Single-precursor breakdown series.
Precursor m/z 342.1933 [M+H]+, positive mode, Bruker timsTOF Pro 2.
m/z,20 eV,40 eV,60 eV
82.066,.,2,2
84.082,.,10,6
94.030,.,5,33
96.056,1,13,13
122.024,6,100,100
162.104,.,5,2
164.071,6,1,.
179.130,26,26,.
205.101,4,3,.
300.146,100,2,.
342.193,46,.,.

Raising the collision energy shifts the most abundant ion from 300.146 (C15H18N5O2+) to 122.024 (C6H4NO2+).
Main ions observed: 300.146 C15H18N5O2+; 179.130 C9H15N4+; 122.024 C6H4NO2+; 96.056 C4H6N3+; 94.030 C5H4NO+. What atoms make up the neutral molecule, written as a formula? C18H23N5O2. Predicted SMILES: CC(C)Oc1ccc(C(=O)N2CCC(Nc3cccnn3)CC2)cn1.
